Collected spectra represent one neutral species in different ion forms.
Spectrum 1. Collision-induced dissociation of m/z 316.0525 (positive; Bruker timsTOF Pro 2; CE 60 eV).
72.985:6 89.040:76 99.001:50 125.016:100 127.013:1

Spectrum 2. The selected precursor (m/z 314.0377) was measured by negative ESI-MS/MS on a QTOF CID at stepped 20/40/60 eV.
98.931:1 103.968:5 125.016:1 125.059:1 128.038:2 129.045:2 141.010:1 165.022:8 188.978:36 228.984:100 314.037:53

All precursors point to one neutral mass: 315.0452 from 316.0525 as [M+H]+; 315.0450 from 314.0377 as [M-H]-.
Neutral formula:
C12H14ClN3O3S
Can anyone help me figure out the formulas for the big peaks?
from the [M+H]+ precursor, 89.040 C7H5+
Connectivity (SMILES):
Cc1ccc(Cl)c(S(=O)(=O)Nc2nnc(C(C)C)o2)c1
